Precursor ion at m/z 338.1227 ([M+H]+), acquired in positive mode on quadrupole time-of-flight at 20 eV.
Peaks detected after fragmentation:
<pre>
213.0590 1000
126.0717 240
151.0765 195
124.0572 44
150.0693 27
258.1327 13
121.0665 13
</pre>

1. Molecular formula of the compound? C17H20FNO3S
2. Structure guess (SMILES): COc1cc(C(C)Nc2ccc(C)c(F)c2)ccc1S(C)(=O)=O
